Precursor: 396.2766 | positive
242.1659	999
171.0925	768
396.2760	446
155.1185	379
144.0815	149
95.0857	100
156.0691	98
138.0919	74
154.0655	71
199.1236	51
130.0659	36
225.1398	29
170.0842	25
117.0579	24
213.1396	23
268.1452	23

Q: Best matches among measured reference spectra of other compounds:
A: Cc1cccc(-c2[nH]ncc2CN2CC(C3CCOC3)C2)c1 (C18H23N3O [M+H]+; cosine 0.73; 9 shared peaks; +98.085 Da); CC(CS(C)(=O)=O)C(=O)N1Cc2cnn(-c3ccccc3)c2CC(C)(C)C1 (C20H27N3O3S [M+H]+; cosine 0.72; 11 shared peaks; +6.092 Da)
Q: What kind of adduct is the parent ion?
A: [M+H]+
Q: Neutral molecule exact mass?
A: 395.2685
Q: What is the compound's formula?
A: C23H33N5O
Q: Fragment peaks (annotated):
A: 242.1659 C15H20N3+, 199.1236 C13H15N2+, 171.0925 C11H11N2+, 156.0691 C10H8N2+, 155.1185 C8H15N2O+, 154.0655 C11H8N+, 138.0919 C8H12NO+, 95.0857 C7H11+
Q: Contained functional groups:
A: primary amine, urea, benzene ring, pyrazole
Q: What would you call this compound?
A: N-[2-(3-aminocyclopentyl)ethyl]-7,7-dimethyl-1-phenyl-1H,4H,5H,6H,7H,8H-pyrazolo[4,3-c]azepine-5-carboxamide
Q: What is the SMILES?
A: CC1(C)Cc2c(cnn2-c2ccccc2)CN(C(=O)NCCC2CCC(N)C2)C1
Q: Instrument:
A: Bruker timsTOF Pro 2
Q: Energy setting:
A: 20/40/60 eV combined
Q: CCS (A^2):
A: 194.9
